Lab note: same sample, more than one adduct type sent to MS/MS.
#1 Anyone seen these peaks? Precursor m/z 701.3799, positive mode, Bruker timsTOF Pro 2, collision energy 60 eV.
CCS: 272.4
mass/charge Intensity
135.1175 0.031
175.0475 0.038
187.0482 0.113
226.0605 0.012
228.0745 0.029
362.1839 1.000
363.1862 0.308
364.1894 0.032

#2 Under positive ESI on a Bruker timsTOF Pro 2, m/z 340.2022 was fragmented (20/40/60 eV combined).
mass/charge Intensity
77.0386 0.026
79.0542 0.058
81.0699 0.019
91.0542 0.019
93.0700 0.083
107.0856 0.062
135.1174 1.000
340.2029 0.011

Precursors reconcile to 339.1953 from 701.3799 as [2M+Na]+; 339.1949 from 340.2022 as [M+H]+.
formula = C20H25N3O2
fragments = from the [M+H]+ precursor, 135.1174 C10H15+; 107.0856 C8H11+; 93.0700 C7H9+; 79.0542 C6H7+
smiles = COc1ccnc(C(=O)N(CCC#N)C23CC4CC(CC(C4)C2)C3)c1
